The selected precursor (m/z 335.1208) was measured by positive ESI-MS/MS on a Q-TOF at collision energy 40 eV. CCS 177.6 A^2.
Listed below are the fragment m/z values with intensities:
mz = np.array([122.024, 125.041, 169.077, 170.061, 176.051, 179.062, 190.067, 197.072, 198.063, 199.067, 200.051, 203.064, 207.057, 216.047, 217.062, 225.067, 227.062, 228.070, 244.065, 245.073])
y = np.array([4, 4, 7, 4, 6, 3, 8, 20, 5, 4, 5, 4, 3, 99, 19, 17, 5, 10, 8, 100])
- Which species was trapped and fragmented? [M+H]+
- Neutral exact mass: 334.1129
- Deduce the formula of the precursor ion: C17H17F2N2O3+
- Exercise: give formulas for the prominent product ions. 245.073 C13H10FN2O2+; 228.070 C13H9FN2O+; 169.077 C11H9N2+; 122.024 C6H4NO2+
- m/z 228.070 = C13H9FN2O+
- Which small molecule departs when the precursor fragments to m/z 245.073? C4H7FO
- Formula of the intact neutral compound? C17H16F2N2O3
- Hydrogen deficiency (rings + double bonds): 10
- Functional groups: amide, benzene ring, pyridine
- Please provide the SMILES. O=C(Nc1cccc(C(F)F)c1)c1ccnc(OC2CCOC2)c1
